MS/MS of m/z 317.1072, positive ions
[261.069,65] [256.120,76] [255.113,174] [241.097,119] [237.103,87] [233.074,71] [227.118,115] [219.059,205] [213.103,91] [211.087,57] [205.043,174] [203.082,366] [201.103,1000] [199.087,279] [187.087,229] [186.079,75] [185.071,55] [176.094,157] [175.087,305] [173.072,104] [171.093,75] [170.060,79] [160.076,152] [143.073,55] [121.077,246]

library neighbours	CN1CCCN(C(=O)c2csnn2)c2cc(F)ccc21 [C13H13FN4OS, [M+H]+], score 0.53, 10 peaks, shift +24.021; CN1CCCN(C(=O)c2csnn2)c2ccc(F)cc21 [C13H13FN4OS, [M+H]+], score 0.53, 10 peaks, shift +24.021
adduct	[M+H]+
formula	C15H16N4O2S
fragments	203.082 C11H11N2O2+; 187.087 C11H11N2O+; 176.094 C10H12N2O+; 175.087 C10H11N2O+; 121.077 C7H9N2+
name	4-ethyl-N-[4-(2-oxopyrrolidin-1-yl)phenyl]-1,2,3-thiadiazole-5-carboxamide
smiles	CCc1nnsc1C(=O)Nc1ccc(N2CCCC2=O)cc1
instrument	Bruker timsTOF Pro 2
collision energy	40 eV
ccs	178.9
